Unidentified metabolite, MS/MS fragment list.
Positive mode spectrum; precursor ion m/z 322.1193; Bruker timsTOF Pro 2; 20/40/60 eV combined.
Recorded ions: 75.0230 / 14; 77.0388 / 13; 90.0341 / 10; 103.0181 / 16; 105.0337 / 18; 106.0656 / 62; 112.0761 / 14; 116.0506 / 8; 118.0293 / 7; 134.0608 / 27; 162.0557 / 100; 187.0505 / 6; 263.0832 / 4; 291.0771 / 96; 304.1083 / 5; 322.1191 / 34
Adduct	[M+H]+
Formula	C18H15N3O3
Smiles	c1(C(=O)NC)cccc(C(=O)Nc2cc(-c3ccccc3)on2)c1
